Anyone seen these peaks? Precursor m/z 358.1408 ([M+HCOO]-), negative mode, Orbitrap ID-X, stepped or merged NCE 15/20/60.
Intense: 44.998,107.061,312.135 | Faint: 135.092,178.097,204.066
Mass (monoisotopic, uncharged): 313.1426. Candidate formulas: C17H19N3O3 (-0.1 ppm), C15H21F2N3S (+0.5 ppm), C14H23ClF3NO (+1.8 ppm), C9H23N5O5S (+1.9 ppm), C10H25ClN5O2P (-2.7 ppm); 17 CHNOPSFCl formulas within 5 ppm. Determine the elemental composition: C17H19N3O3. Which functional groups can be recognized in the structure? amide, benzene ring, imidazole. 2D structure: Cc1nc2c([nH]1)CC(C(=O)NCc1ccc3c(c1)OCO3)CC2.
